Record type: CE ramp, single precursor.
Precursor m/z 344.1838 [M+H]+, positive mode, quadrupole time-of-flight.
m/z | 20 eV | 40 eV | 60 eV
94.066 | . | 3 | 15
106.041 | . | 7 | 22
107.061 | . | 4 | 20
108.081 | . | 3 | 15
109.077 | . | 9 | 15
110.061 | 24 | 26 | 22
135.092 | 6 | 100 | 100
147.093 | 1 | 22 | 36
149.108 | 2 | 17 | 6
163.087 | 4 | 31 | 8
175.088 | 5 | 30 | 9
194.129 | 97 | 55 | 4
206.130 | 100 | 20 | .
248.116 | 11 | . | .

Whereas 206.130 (C11H16N3O+) is the most intense fragment under gentle conditions, 135.092 (C8H11N2+) prevails under harsh ones.
- Peak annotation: 248.116 C11H14N5O2+, 206.130 C11H16N3O+, 194.129 C10H16N3O+, 175.088 C10H11N2O+, 163.087 C9H11N2O+, 149.108 C9H13N2+, 147.093 C9H11N2+, 135.092 C8H11N2+
- Elemental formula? C16H21N7O2
- Structure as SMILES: Cc1c(C2C(CNc3cncc(C(N)=O)n3)CC(=O)N2C)cnn1C
